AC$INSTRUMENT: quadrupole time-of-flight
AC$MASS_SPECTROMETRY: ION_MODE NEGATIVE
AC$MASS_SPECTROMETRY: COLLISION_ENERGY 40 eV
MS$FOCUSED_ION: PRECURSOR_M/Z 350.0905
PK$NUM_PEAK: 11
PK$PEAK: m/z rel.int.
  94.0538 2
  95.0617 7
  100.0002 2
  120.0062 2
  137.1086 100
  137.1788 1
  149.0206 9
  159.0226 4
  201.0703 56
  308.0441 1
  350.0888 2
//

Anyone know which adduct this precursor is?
[M-H]-
Enter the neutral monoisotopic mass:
351.0977
Composition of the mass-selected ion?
C12H15F3N5O2S-
Identify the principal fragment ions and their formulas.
201.0703 C8H13N2O2S-, 159.0226 C5H7N2O2S-, 137.1086 C8H13N2-, 95.0617 C5H7N2-
Which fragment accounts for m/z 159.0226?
C5H7N2O2S-
Which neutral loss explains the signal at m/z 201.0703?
C4H2F3N3
What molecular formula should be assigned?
C12H16F3N5O2S
In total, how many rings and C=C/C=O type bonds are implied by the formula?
6
Functional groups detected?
aniline nitrogen, sulfonamide, pyrazole, trifluoromethyl
Structure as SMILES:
Cc1nn(C(C)C)c(C)c1S(=O)(=O)Nc1cc(C(F)(F)F)n[nH]1
Any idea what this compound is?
3,5-dimethyl-1-(propan-2-yl)-N-[3-(trifluoromethyl)-1H-pyrazol-5-yl]-1H-pyrazole-4-sulfonamide
